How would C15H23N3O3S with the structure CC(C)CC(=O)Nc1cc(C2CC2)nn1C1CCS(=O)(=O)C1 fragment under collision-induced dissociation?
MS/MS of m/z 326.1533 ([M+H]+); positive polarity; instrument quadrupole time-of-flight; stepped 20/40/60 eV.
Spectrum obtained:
326.154   999 = C15H24N3O3S+; 124.088   438 = C6H10N3+; 242.096   383 = C10H16N3O2S+; 119.017   137 = C4H7O2S+; 208.145   106 = C11H18N3O+; 190.135   80 = C11H16N3+; 96.056   73; 134.072   41 = C7H8N3+
Ion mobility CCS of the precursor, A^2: 179.2
